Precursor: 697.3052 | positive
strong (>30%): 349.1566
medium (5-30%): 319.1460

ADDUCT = [2M+H]+
NEUTRAL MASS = 348.1485
FORMULA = C18H21FN2O4
INSTRUMENT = Bruker timsTOF Pro 2
COLLISION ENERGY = 20 eV
CCS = 248.4
